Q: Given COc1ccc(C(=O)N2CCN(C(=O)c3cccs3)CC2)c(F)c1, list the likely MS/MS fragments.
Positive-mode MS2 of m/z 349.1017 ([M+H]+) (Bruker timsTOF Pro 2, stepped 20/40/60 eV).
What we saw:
{(77.039, 3) = C6H5+; (95.029, 7) = C6H4F+; (110.016, 7) = C6H3FO+; (110.990, 10) = C5H3OS+; (153.035, 100) = C8H6FO2+; (349.102, 2) = C17H18FN2O3S+}
